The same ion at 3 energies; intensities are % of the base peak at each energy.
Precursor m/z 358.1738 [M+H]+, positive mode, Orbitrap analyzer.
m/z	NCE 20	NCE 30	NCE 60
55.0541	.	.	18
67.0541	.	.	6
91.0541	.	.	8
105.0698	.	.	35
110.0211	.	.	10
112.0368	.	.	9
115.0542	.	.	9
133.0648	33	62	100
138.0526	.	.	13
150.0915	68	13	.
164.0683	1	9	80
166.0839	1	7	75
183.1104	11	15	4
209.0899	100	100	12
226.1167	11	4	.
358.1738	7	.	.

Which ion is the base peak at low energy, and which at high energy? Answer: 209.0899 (C8H12F3N2O+) and 133.0648 (C9H9O+), respectively.
- Candidate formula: C17H22F3N3O2
- Enter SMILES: O=C(NCC1CCN(CC(F)(F)F)C1)NC1c2ccccc2CC1O
